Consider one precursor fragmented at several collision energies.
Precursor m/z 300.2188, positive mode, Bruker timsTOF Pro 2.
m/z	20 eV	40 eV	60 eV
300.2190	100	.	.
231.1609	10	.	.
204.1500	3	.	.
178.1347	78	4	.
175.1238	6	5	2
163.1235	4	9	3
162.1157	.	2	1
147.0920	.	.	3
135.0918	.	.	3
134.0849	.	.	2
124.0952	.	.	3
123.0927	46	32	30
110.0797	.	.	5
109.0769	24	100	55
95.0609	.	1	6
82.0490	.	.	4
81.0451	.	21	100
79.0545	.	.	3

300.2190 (C17H26N5+) is most intense at low collision energy but is overtaken by 81.0451 (C4H5N2+) at high collision energy.
{"adduct": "[M+H]+", "fragments": "178.1347 C10H16N3+, 123.0927 C7H11N2+, 109.0769 C6H9N2+, 81.0451 C4H5N2+", "formula": "C17H25N5", "smiles": "c12nc(C3CCCN3Cc3ccnn3CC)[nH]c1CCCC2"}
